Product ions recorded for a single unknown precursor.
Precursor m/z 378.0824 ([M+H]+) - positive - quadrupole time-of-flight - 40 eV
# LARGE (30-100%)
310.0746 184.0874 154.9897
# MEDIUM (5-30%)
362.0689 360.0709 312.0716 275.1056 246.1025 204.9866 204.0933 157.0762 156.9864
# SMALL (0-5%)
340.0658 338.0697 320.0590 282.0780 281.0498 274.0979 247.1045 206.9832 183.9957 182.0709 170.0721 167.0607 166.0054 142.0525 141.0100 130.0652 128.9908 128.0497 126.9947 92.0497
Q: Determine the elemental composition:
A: C18H14ClF2N3O2
Q: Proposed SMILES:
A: Cc1cn(-c2ccccc2)nc1NC(=O)c1cc(Cl)ccc1OC(F)F
